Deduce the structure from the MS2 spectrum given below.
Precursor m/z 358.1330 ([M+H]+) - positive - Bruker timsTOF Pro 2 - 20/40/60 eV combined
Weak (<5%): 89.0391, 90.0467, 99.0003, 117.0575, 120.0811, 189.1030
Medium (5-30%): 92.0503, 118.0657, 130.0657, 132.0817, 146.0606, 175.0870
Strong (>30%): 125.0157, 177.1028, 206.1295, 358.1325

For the [M+H]+ case the neutral comes to 358.1330 - 1.0073 = 357.1257 Da.
formula_candidates=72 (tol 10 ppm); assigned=C19H20ClN3O2; error=+3.7 ppm; rdbe=11
Annotated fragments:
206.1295 C11H16N3O+, loss of C8H5ClO
177.1028 C10H13N2O+, loss of C9H8ClNO
175.0870 C10H11N2O+, loss of C9H10ClNO
146.0606 C9H8NO+, loss of C10H13ClN2O
132.0817 C9H10N+, loss of C10H11ClN2O2
130.0657 C9H8N+, loss of C10H13ClN2O2
125.0157 C7H6Cl+, loss of C12H15N3O2; chlorobenzyl
118.0657 C8H8N+, loss of C11H13ClN2O2
92.0503 C6H6N+, loss of C13H15ClN2O2
Substructure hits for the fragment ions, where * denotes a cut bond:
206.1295 *NCC1CC(=O)N(C)C1c1cccnc1
177.1028 *C1CC(=O)N(C)C1c1cccnc1
175.0870 *C1CC(=O)N(C)C1c1cccnc1
146.0606 *CNC(=O)Cc1ccccc1*
Our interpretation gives 2-(2-chlorophenyl)-N-{[(2R,3S)-1-methyl-5-oxo-2-(pyridin-3-yl)pyrrolidin-3-yl]methyl}acetamide (C19H20ClN3O2): CN1C(=O)CC(CNC(=O)Cc2ccccc2Cl)C1c1cccnc1
